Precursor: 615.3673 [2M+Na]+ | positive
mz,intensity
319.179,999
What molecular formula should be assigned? C19H24N2O
Write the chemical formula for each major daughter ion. 319.179 C19H24N2NaO+
Which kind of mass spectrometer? Bruker timsTOF Pro 2
Energy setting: 20 eV
Collision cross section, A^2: 233.7
